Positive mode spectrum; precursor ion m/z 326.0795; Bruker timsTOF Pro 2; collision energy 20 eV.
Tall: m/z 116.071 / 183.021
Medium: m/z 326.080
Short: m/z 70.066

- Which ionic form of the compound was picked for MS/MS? [M+H]+
- Which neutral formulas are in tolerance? C6H18ClF2N7S2 (+0.2 ppm), C16H20ClNS2 (-1.1 ppm), C15H16ClNO5 (+1.6 ppm), C13H12F5NO3 (-4.6 ppm); 76 CHNOPSFCl formulas within 10 ppm
- Based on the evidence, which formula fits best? C15H16ClNO5
- Assign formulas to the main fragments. 183.021 C9H8ClO2+; 116.071 C5H10NO2+; 70.066 C4H8N+
- Ring/double-bond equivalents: 8
- List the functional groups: carboxylic acid, amide, benzene ring, aryl chloride
- Compound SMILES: O1CCOc2c(Cl)cc(CC(=O)N(CC(=O)O)C3CC3)cc21
